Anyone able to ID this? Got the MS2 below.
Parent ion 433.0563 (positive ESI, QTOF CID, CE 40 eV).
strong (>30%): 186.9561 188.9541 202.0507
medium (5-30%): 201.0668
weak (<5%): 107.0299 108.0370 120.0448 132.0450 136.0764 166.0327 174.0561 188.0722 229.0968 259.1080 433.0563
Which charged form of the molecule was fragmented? [M+H]+. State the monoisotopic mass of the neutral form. 432.0485. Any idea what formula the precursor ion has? C20H19BrFN2O3+. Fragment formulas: 229.0968 C13H13N2O2+; 202.0507 C11H8NO3+; 186.9561 C7H5BrF+. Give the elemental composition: C20H18BrFN2O3. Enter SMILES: CCN(Cc1cc(Br)ccc1F)C(=O)c1ccc(N2C(=O)CCC2=O)cc1.
